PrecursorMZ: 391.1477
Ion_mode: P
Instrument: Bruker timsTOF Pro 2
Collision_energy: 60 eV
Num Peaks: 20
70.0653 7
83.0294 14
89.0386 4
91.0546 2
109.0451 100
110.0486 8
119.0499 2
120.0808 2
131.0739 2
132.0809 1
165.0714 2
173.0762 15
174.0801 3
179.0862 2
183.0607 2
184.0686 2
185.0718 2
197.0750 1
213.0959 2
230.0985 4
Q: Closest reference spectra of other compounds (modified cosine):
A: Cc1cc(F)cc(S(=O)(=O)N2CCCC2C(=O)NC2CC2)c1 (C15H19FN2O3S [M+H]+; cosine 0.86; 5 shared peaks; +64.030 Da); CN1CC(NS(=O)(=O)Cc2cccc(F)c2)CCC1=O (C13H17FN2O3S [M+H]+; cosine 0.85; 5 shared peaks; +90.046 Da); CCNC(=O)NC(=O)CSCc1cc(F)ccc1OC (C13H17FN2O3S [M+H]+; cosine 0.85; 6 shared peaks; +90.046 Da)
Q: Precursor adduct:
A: [M+H]+
Q: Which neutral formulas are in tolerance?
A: C16H32Cl2O4S (+1.5 ppm), C20H23FN2O3S (-2.4 ppm), C16H26ClF3O5 (-4.3 ppm); 140 CHNOPSFCl formulas within 10 ppm
Q: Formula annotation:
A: C20H23FN2O3S
Q: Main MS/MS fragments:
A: 109.0451 C7H6F+; 89.0386 C7H5+; 70.0653 C4H8N+
Q: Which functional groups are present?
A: amide; sulfonamide; benzene ring; pyrrolidine; aryl fluoride
Q: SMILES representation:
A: Cc1ccc(S(=O)(=O)N2CCCC2)cc1C(=O)N(C)Cc1cccc(F)c1
